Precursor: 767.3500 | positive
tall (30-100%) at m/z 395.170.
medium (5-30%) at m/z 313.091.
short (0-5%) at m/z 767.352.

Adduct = [2M+Na]+
Formula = C19H24N4O4
Fragments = 313.091 C13H14N4NaO4+
Smiles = Cc1nnc(C2CC(O)CN2C(=O)c2ccnc(OC3CCCCC3)c2)o1
Instrument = Bruker timsTOF Pro 2
Collision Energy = 20/40/60 eV combined
Ccs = 280.7
